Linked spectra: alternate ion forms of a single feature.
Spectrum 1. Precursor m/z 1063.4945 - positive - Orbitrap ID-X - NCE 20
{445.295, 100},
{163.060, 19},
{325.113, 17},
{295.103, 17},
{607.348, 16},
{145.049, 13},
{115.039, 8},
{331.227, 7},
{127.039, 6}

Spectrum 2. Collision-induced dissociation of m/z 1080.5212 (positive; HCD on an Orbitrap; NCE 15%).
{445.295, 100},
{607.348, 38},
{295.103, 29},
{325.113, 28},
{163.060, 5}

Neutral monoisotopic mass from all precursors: 1062.4872 from 1063.4945 as [M+H]+, 1062.4874 from 1080.5212 as [M+NH4]+.
Question: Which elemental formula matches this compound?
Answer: C50H78O24
Question: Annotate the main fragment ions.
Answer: from the [M+NH4]+ precursor, 607.348 C33H51O10+, 445.295 C27H41O5+, 325.113 C12H21O10+, 163.060 C6H11O5+
Question: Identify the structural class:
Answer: Lipids and lipid-like molecules > Steroids and steroid derivatives > Steroidal glycosides
Question: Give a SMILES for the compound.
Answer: CC1CCC2(OC1)OC1CC3C4CCC5CC(OC6OC(CO)C(OC7OC(CO)C(O)C(OC8OCC(O)C(O)C8O)C7OC7OC(CO)C(O)C(O)C7O)C(O)C6O)C(O)CC5(C)C4=CC(=O)C3(C)C1C2C
Question: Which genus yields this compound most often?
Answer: Hosta
